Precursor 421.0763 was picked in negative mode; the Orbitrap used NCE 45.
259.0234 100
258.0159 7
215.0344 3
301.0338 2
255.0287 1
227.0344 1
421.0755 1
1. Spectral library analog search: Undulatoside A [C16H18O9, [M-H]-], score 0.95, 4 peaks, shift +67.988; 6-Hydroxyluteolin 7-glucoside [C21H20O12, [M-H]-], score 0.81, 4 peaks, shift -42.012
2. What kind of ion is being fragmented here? [M-H]-
3. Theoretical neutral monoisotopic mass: 422.0849
4. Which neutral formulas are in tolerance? C14H18F4O10 (-0.1 ppm), C13H23ClO13 (+2.0 ppm), C19H18O11 (-3.2 ppm), C17H18ClF3N2O5 (-4.9 ppm); 137 CHNOPSFCl formulas within 5 ppm
5. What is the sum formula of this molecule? C19H18O11
6. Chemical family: Organoheterocyclic compounds > Benzopyrans > 1-benzopyrans
7. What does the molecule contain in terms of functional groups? phenol; alcohol; glycoside; benzene ring
8. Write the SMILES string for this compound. OC1C(CO)OC(Oc2cc(O)c3c(=O)c4c(O)ccc(O)c4oc3c2)C(O)C1O
